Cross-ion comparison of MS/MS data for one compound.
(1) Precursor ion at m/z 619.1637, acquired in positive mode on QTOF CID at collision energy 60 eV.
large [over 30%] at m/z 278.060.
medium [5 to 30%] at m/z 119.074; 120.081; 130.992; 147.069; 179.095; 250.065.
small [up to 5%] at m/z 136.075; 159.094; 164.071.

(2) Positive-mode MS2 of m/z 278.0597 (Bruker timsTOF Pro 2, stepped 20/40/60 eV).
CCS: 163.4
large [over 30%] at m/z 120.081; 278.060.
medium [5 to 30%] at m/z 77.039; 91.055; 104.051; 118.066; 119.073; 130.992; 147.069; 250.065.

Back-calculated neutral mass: 309.0782 from 619.1637 as [2M+H]+; 309.0786 from 278.0597 as [M+H-CH3OH]+.
Q: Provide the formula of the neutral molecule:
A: C13H15N3O4S
Q: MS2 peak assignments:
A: from the [2M+H]+ precursor, 278.060 C12H12N3O3S+, 250.065 C11H12N3O2S+, 130.992 C3H3N2O2S+, 120.081 C8H10N+, 119.074 C8H9N+
Q: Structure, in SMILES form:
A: COC(=O)c1cc(NS(=O)(=O)c2cn[nH]c2)cc(C)c1C
